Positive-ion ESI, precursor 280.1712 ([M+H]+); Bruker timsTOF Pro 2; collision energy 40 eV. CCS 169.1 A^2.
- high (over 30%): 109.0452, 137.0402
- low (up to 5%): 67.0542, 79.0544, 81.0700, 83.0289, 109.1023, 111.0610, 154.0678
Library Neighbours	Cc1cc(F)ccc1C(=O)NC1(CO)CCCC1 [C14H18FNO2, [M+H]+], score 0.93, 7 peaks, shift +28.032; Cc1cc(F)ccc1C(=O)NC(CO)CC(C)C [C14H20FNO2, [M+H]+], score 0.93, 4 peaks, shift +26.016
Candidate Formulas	C16H22FNO2 (+1.7 ppm), C11H23ClFN5 (+4.7 ppm), C9H19F2N7O (+7.2 ppm); 9 CHNOPSFCl formulas within 10 ppm
Formula	C16H22FNO2
Fragments	137.0402 C8H6FO+; 109.0452 C7H6F+; 81.0700 C6H9+; 67.0542 C5H7+
Smiles	Cc1ccc(F)cc1C(=O)NCCC1CCOC(C)C1
